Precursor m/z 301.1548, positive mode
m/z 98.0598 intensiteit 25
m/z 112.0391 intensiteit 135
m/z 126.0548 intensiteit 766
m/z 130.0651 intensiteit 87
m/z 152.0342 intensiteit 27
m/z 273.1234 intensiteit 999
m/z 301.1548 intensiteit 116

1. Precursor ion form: [M+H]+
2. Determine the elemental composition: C17H20N2O3
3. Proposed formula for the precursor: C17H21N2O3+
4. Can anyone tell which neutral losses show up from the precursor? C2H4 (ethylene) to 273.1234
5. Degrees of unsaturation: 9
6. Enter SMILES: CCOc1cn(C)c(C(=O)Nc2ccccc2CC)cc1=O
7. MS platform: Orbitrap ID-X
8. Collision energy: NCE 45%
